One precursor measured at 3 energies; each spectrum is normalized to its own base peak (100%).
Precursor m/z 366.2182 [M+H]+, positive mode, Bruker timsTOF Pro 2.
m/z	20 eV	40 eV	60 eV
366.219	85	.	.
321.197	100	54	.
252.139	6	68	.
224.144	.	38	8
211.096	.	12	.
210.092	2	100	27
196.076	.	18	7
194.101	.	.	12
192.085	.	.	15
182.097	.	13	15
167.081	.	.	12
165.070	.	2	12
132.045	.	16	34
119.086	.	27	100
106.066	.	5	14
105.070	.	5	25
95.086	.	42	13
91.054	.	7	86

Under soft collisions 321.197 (C21H25N2O+) leads; under hard collisions 119.086 (C9H11+) leads.
1. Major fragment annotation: 321.197 C21H25N2O+, 252.139 C17H18NO+, 224.144 C16H18N+, 132.045 C8H6NO+, 119.086 C9H11+, 106.066 C7H8N+, 105.070 C8H9+, 91.054 C7H7+
2. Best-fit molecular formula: C22H27N3O2
3. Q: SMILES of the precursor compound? c1(NC(=O)C(C)(C)c2ccccc2)cccc(CN2CCCC2C(N)=O)c1
4. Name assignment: 1-{[3-(2-methyl-2-phenylpropanamido)phenyl]methyl}pyrrolidine-2-carboxamide
